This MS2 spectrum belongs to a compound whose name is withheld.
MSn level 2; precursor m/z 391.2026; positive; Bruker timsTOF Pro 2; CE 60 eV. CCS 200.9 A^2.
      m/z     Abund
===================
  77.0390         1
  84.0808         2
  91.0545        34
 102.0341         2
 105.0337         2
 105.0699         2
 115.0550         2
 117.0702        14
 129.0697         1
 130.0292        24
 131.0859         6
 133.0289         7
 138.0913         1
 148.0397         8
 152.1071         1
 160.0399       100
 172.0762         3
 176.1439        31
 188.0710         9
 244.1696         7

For [M+H]+ the neutral molecule weighs 391.2026 - 1.0073 = 390.1953.
10 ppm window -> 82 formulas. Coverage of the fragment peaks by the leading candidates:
C21H27FN2O4 -0.4 ppm, 96%
C17H26N8OS +0.8 ppm, 48%
C15H28FN6O3P +2.2 ppm, 86%
C24H26N2O3 +2.5 ppm, 96%
Candidate C24H26N2O3 preferred (+2.5 ppm, RDBE 13); candidates such as C21H27FN2O4 achieve the same coverage only with more heteroatom kinds.
Given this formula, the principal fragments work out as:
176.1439 C12H18N+, loss of C12H9NO3
160.0399 C9H6NO2+, loss of C15H21NO
130.0292 C8H4NO+, loss of C16H23NO2
117.0702 C9H9+, loss of C15H18N2O3
91.0545 C7H7+, loss of C17H20N2O3; benzyl/tropylium
We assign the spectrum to 2-[4-(4-benzylpiperidin-1-yl)-4-oxobutyl]-2,3-dihydro-1H-isoindole-1,3-dione, formula C24H26N2O3, SMILES O=C(CCCN1C(=O)c2ccccc2C1=O)N1CCC(Cc2ccccc2)CC1.
